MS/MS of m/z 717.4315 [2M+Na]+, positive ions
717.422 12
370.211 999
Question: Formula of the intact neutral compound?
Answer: C19H29N3O3
Question: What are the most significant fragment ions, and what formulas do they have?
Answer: 370.211 C19H29N3NaO3+
Question: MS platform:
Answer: Bruker timsTOF Pro 2
Question: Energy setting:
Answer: 20/40/60 eV combined
Question: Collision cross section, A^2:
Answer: 268.8
